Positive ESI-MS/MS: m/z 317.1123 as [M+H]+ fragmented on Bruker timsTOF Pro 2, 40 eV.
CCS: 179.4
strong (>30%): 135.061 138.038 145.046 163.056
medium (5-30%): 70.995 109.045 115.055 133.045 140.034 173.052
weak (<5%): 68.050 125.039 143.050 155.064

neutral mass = 316.1046
precursor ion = C17H18FN2OS+
fragments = 163.056 C10H8FO+; 145.046 C10H6F+; 135.061 C9H8F+; 133.045 C9H6F+; 109.045 C7H6F+
diagnostic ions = 109.045 = fluorobenzyl
formula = C17H17FN2OS
rdbe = 10
groups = amide, benzene ring, thiazole, aryl fluoride
smiles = O=C(NCc1csc(C2CC2)n1)C1CC1c1ccc(F)cc1
